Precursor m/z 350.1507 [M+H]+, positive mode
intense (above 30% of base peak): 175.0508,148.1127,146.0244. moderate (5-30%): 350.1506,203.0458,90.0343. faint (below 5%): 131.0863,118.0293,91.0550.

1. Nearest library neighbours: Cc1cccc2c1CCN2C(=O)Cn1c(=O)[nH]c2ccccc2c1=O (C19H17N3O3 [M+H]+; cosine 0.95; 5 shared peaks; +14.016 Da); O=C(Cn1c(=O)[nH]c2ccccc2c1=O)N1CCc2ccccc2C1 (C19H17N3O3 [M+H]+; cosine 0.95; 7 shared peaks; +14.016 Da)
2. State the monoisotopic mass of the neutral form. 349.1426
3. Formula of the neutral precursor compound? C20H19N3O3
4. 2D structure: CC1Cc2ccccc2CN1C(=O)Cn1c(=O)[nH]c2ccccc2c1=O
5. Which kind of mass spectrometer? Bruker timsTOF Pro 2
6. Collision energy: stepped 20/40/60 eV
7. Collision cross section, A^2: 180.3
